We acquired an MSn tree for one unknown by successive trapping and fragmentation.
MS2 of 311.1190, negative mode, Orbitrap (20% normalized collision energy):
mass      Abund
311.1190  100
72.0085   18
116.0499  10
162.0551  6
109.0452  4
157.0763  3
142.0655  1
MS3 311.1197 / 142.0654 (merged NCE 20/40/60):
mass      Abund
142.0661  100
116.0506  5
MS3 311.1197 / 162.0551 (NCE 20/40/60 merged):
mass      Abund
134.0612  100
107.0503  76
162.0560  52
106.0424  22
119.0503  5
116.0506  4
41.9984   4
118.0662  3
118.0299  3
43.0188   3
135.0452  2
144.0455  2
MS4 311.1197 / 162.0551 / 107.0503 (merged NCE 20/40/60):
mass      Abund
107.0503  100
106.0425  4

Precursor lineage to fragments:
C18H16FN2O2-, minus C8H8FNO2 gives C10H8N-
C18H16FN2O2-, minus C9H8FN gives C9H8NO2-, minus C2HNO gives C7H7O-
ADDUCT	[M-H]-
FORMULA	C18H17FN2O2
SMILES	O=C(O)C(Cc1c[nH]c2ccccc12)NCc1ccccc1F
NAME	N-(2-fluorobenzyl)tryptophan
